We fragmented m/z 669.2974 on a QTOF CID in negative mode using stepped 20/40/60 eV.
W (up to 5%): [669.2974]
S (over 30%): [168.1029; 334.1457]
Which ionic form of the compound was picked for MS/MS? [2M-H]-
Elemental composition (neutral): C18H22FNO4
What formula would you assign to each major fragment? 334.1457 C18H21FNO4-; 168.1029 C9H14NO2-
Count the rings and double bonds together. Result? 8
Predicted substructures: carboxylic acid, amide, benzene ring, aryl fluoride
Best-matching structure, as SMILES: O=C(O)C(CNC(=O)C1CC1C1CCOCC1)c1ccc(F)cc1
Q: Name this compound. rac-2-(4-fluorophenyl)-3-{[(1R,2S)-2-(oxan-4-yl)cyclopropyl]formamido}propanoic acid
